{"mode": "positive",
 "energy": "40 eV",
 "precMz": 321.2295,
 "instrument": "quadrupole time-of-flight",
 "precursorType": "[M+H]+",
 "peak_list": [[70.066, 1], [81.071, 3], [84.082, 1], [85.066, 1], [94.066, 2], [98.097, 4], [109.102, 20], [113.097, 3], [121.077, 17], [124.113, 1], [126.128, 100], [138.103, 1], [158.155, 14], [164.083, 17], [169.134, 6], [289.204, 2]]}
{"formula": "C17H28N4O2", "smiles": "CCCC1(COC)CCCN1C(=O)NC1CCc2[nH]ncc2C1"}
